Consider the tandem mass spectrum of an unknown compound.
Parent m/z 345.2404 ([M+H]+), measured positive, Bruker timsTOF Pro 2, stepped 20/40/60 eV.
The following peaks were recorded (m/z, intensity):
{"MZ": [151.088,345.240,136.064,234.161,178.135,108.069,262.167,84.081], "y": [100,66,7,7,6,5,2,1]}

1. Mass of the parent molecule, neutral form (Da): 344.2325
2. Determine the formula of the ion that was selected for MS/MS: C18H29N6O+
3. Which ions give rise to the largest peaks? 234.161 C13H20N3O+; 178.135 C10H16N3+; 151.088 C8H11N2O+; 108.069 C6H8N2+
4. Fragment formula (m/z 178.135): C10H16N3+
5. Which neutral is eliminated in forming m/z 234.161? C5H9N3
6. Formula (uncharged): C18H28N6O
7. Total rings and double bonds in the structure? 8
8. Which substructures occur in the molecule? amide, piperidine, pyrazole
9. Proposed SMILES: CC(C)c1nc(C2CCCCN2C(=O)c2cc(C(C)C)n(C)n2)n[nH]1
